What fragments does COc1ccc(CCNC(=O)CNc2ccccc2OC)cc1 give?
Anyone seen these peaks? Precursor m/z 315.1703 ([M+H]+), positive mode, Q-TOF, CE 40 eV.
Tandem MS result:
93.0578 42 C6H7N+
105.0702 36 C8H9+
108.0814 35 C7H10N+
118.0659 36 C8H8N+
120.0451 365 C7H6NO+
121.0525 761 C7H7NO+
135.0810 230 C9H11O+
136.0762 999 C8H10NO+
Ion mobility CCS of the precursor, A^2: 173.3
